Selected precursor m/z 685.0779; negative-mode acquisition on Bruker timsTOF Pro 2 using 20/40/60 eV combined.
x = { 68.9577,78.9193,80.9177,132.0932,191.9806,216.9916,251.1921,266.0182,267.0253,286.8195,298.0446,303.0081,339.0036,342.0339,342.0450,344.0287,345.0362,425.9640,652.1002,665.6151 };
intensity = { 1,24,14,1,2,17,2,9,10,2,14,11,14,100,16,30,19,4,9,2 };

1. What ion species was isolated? [2M-H]-
2. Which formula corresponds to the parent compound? C14H18BrNO4
3. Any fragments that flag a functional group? 78.9193 = bromide
4. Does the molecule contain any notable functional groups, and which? carboxylic acid; amide; methoxy; benzene ring; aryl bromide
5. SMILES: c1(OC)cc(Br)ccc1C(C)NC(=O)C(C)(C)C(=O)O
